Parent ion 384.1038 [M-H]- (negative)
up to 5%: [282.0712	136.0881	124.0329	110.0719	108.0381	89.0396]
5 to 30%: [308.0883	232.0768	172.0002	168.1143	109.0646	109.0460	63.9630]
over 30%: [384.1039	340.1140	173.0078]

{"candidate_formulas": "C16H20FN3O5S (+0.8 ppm), C13H18F3N3O7 (+3.6 ppm), C16H23N3O4S2 (-5.0 ppm); 139 CHNOPSFCl formulas within 10 ppm", "formula": "C16H20FN3O5S", "smiles": "COCCn1nc(C)c(NS(=O)(=O)c2cc(F)c(C)c(C(=O)O)c2)c1C", "instrument": "Bruker timsTOF Pro 2", "collision_energy": "stepped 20/40/60 eV", "ccs": "180.5"}
